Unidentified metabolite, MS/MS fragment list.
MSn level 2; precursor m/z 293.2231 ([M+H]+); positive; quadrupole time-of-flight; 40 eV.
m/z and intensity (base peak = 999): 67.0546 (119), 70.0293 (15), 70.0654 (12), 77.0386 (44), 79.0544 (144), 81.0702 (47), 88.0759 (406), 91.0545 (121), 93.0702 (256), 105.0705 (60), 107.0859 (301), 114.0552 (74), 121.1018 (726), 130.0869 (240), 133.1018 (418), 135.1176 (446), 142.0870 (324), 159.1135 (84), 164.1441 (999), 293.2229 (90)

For [M+H]+ the neutral molecule weighs 293.2231 - 1.0073 = 292.2158.
Note: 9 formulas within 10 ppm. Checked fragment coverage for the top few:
C14H29FN2O3 -1.4 ppm, 15%
C17H28N2O2 +2.6 ppm, 100%
C10H25FN8O +7.8 ppm, 33%
The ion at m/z 142.0870 discriminates the candidates: C17H28N2O2 gives C7H12NO2+, while C10H25FN8O offers no subformula.
Given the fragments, C17H28N2O2 is the most plausible formula (+2.6 ppm; RDBE 5).
Fragment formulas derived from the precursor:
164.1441 C11H18N+, loss of C6H11NO2
135.1176 C10H15+, loss of C7H14N2O2
133.1018 C10H13+, loss of C7H16N2O2
121.1018 C9H13+, loss of C8H16N2O2
88.0759 C4H10NO+, loss of C13H19NO
Matched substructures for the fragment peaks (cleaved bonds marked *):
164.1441 *CNC1CC2CC1C1CCCC21
135.1176 *C1CC2CC1C1CCCC21
133.1018 *C1CC2CC1C1CCCC21
121.1018 *CC1CC(*)C2CCCC12
Candidate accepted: O=C(CCNC1CC2CC1C1CCCC21)N1CCOCC1, C17H28N2O2.
Why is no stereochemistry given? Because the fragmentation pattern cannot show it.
